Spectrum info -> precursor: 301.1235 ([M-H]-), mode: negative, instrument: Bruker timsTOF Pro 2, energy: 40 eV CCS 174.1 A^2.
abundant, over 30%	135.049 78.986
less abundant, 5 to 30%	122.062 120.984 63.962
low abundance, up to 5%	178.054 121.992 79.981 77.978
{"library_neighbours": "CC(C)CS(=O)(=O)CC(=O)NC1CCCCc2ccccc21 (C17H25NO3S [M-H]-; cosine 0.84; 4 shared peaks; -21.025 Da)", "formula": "C13H22N2O4S", "groups": "amide; lactam; sulfone", "smiles": "CC(C)(C)S(=O)(=O)CC(=O)NC1CC(=O)N(C2CC2)C1"}
